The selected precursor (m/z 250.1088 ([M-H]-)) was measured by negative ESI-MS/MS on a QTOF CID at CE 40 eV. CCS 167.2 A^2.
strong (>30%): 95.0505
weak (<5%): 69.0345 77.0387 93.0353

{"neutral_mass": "251.1158", "candidate_formulas": "C13H17NO4 (+1.3 ppm), C11H19F2NOS (+2.1 ppm), C8H18ClN5O2 (+4.7 ppm), C14H18FNS (+6.7 ppm); 9 CHNOPSFCl formulas within 10 ppm", "formula": "C13H17NO4", "smiles": "CCc1ccc(C(=O)N2CCC(C)(C(=O)O)C2)o1"}
